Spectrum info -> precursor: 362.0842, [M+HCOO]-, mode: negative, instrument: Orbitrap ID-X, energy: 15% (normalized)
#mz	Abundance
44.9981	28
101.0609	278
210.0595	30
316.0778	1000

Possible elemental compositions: C14H20ClNO3S (+2.4 ppm), C10H10F3N7O2 (+3.8 ppm), C12H11N7O4 (-4.0 ppm), C20H15NOS (-4.5 ppm), C9H20NO9P (-5.0 ppm); 30 CHNOPSFCl formulas within 5 ppm. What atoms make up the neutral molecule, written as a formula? C14H20ClNO3S. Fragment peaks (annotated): 316.0778 C14H19ClNO3S-; 101.0609 C5H9O2-. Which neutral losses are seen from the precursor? CH2O2 (formic acid from the adduct) to 316.0778. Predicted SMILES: O=C(NCCCCc1ccc(Cl)s1)C(O)C1(O)CCC1.
